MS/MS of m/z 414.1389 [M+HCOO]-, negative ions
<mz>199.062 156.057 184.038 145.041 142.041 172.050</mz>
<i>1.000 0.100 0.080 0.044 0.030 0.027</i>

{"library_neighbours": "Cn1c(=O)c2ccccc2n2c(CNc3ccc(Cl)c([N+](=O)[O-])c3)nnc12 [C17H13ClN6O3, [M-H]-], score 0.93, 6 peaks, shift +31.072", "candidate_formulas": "C16H26F3NOS2 (-0.3 ppm), C19H17F2N5O (+1.6 ppm), C9H23F4N7S2 (+3.9 ppm), C11H18F3N7O4 (+9.4 ppm); 82 CHNOPSFCl formulas within 10 ppm", "formula": "C19H17F2N5O", "precursor_ion": "C20H18F2N5O3-", "smiles": "c1(CNc2cccc(C(C)(F)F)c2)nnc2n(C)c(=O)c3ccccc3n12", "instrument": "Bruker timsTOF Pro 2", "collision_energy": "40 eV", "ccs": "263.9"}
